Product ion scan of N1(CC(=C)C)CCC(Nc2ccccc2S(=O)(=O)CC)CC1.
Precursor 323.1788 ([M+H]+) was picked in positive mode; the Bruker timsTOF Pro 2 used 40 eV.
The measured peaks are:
	82.0661;5.8 = C5H8N+
	84.0818;16.4 = C5H10N+
	96.0818;2.5 = C6H10N+
	108.0814;4.1 = C7H10N+
	110.0972;9.6 = C7H12N+
	123.1050;3.9 = C8H13N+
	136.1129;7.5 = C9H14N+
	138.1283;100.0 = C9H16N+
